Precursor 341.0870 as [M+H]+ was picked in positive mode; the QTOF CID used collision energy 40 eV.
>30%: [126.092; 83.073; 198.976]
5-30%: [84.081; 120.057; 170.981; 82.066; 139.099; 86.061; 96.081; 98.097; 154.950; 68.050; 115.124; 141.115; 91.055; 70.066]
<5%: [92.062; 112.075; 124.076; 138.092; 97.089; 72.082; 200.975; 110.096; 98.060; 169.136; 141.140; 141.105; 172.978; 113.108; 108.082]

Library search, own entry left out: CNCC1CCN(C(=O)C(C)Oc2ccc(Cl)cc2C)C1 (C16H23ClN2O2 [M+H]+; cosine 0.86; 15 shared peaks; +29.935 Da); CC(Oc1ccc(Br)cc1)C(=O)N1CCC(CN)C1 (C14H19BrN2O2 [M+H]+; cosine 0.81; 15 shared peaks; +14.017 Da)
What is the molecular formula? C15H21BrN2O2
Which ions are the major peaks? 198.976 C8H8BrO+; 126.092 C7H12NO+; 120.057 C8H8O+; 84.081 C5H10N+; 83.073 C5H9N+
What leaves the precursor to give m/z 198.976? C7H14N2O
What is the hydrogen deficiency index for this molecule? 6
Please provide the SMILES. CNCC1CCN(C(=O)C(C)Oc2ccc(Br)cc2)C1
